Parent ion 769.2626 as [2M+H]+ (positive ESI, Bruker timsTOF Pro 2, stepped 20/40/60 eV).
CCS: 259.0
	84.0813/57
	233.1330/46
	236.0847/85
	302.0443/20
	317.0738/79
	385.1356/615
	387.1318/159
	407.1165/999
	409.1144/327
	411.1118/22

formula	C18H25ClN2O3S
fragments	84.0813 C5H10N+
diagnostic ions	84.0813 = tetrahydropyridinium (piperidine type)
smiles	O=C(Cc1ccccc1Cl)N1CCCC(S(=O)(=O)NC2CCCC2)C1
